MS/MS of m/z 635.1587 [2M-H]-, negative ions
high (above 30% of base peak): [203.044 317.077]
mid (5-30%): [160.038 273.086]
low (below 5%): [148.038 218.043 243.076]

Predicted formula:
C13H13F3N2O4
What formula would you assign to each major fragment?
273.086 C12H12F3N2O2-; 203.044 C8H6F3N2O-; 160.038 C7H5F3N-
Substructure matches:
carboxylic acid, amide, pyridine, trifluoromethyl
Connectivity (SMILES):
Cc1nc(C(F)(F)F)ccc1C(=O)NC1CCOC1C(=O)O
Which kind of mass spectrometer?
Bruker timsTOF Pro 2
Collision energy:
60 eV
Collision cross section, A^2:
228.3
